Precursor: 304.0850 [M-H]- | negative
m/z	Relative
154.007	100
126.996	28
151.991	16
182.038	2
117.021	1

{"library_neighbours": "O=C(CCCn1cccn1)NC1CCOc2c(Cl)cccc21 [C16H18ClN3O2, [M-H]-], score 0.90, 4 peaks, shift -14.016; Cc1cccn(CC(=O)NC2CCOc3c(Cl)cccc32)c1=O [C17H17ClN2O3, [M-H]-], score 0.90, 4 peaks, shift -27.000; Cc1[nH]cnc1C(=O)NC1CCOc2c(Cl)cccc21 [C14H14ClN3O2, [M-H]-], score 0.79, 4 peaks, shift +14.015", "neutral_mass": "305.0931", "formula": "C15H16ClN3O2", "fragments": "154.007 C7H5ClNO-, 151.991 C7H3ClNO-, 126.996 C6H4ClO-", "smiles": "Cc1cnn(CC(=O)NC2CCOc3c(Cl)cccc32)c1", "instrument": "Bruker timsTOF Pro 2", "collision_energy": "40 eV", "ccs": "173.8"}
